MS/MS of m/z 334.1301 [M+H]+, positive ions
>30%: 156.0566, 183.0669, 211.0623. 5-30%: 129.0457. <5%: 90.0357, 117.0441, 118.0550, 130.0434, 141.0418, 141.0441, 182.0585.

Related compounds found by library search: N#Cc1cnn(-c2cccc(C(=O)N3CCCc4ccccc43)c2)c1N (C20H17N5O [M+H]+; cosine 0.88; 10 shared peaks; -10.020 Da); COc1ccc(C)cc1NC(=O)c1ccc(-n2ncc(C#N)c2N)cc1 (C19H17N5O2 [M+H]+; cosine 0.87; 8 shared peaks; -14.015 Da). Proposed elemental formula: C18H15N5O2. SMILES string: c1(OC)ccccc1NC(=O)c1cccc(-n2ncc(C#N)c2N)c1. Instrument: Bruker timsTOF Pro 2. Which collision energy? 40 eV. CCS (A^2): 189.8.
